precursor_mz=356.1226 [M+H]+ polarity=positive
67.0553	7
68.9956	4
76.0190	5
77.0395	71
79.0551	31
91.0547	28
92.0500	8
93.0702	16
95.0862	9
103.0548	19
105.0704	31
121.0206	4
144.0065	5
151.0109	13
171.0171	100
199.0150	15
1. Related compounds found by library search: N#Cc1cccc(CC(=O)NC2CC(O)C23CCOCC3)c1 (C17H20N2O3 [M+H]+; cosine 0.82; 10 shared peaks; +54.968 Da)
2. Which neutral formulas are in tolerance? C13H23ClF5NS (-1.9 ppm), C14H21F3NO4P (-2.0 ppm), C16H16F3N3O3 (+2.7 ppm), C8H21ClF3N7OS (-4.4 ppm), C16H22FN3OS2 (-9.9 ppm); 86 CHNOPSFCl formulas within 10 ppm
3. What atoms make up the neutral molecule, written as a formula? C16H16F3N3O3
4. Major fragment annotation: 171.0171 C7H2F3N2+, 103.0548 C8H7+, 91.0547 C7H7+
5. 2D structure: C1C(O)C2(CCOCC2)C1NC(=O)c1cnc(C(F)(F)F)c(C#N)c1
6. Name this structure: 5-cyano-N-[(1R,3R)-3-hydroxy-7-oxaspiro[3.5]nonan-1-yl]-6-(trifluoromethyl)pyridine-3-carboxamide
7. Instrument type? Bruker timsTOF Pro 2
8. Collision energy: 60 eV
9. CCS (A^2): 183.8
